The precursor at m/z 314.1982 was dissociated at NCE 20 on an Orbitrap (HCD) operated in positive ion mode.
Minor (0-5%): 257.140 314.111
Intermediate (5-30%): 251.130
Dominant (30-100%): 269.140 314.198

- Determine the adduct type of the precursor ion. [M+H]+
- Formula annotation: C17H23N5O
- Assign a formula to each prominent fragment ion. 269.140 C15H17N4O+, 251.130 C15H15N4+
- What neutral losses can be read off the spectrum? C2H7N (dimethylamine or ethylamine) to 269.140
- What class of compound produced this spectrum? Organoheterocyclic compounds > Quinolines and derivatives > Imidazoquinolines
- Deduced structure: CCNCc1nc2c(N)nc3ccccc3c2n1CC(C)(C)O
- What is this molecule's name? Gardiquimod
